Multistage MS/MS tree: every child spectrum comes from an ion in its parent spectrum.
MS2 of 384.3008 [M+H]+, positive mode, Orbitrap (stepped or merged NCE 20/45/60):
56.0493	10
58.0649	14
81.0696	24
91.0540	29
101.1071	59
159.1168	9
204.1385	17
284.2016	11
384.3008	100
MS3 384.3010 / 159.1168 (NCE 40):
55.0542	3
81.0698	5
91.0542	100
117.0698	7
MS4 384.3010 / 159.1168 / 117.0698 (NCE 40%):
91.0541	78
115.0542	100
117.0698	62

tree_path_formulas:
C24H38N3O+, minus C12H23N3O gives C12H15+, minus C3H6 gives C9H9+
Question: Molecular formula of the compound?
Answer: C24H37N3O
Question: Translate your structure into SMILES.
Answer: CN1CCN(C2CCC(NC(=O)C3CCC(c4ccccc4)CC3)CC2)CC1
